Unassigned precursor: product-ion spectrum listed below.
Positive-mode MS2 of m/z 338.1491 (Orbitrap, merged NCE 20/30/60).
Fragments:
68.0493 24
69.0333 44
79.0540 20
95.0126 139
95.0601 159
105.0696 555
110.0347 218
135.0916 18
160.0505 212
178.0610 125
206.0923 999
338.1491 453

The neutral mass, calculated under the [M+H]+ assumption, is 338.1491 - 1.0073 = 337.1418 Da.
Only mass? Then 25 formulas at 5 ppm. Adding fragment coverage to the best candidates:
C14H20ClN7O +0.1 ppm, 100%
C13H20N7O2P +0.6 ppm, 100%
C12H16FN9O2 +2.1 ppm, 100%
C19H19N3O3 -2.4 ppm, 100%
Result: C19H19N3O3 (-2.4 ppm, RDBE 12). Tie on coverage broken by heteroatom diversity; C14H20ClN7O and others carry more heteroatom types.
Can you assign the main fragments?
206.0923 C10H12N3O2+, loss of C9H8O
178.0610 C8H8N3O2+, loss of C11H12O
160.0505 C8H6N3O+, loss of C11H14O2
105.0696 C8H9+, loss of C11H11N3O3
95.0601 C5H7N2+, loss of C14H13NO3
69.0333 C4H5O+, loss of C15H15N3O2
Pieces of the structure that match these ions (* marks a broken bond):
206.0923 *N1CCC(c2noc(-c3ccco3)n2)C1
178.0610 *CC(=O)N1CCC(c2noc(*)n2)C1
105.0696 *Cc1ccccc1C
69.0333 *c1ccco1
Solution: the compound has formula C19H19N3O3 and SMILES Cc1ccccc1CC(=O)N1CCC(c2noc(-c3ccco3)n2)C1.
Because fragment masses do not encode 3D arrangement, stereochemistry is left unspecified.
